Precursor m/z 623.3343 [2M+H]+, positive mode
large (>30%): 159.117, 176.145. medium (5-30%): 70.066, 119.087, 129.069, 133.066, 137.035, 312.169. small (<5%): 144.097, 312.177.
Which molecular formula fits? C18H21N3O2. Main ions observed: 176.145 C12H18N+; 159.117 C12H15+; 137.035 C6H5N2O2+. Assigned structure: Cc1ccc(C2CCCN2C(=O)c2cc(C(N)=O)c[nH]2)cc1C. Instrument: Bruker timsTOF Pro 2. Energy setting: 60 eV. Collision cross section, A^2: 245.1.
